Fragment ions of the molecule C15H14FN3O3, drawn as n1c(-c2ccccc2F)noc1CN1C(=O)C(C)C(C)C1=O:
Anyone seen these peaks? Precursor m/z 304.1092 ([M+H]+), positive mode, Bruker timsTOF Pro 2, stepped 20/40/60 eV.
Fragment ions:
strong (>30%): 140.0712 [C7H10NO2+]
medium (5-30%): 69.0706 [C5H9+] 83.0500 [C5H7O+] 112.0764 [C6H10NO+]
weak (<5%): 84.0815 [C5H10N+] 168.0659 304.1106 [C15H15FN3O3+]
CCS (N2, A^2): 166.0
